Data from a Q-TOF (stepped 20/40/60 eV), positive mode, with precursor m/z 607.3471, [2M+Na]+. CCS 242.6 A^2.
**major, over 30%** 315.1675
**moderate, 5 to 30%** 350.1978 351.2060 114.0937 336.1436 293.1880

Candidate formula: C16H24N2O3. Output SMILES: CCN1CCOC(C(=O)NCC(O)Cc2ccccc2)C1.
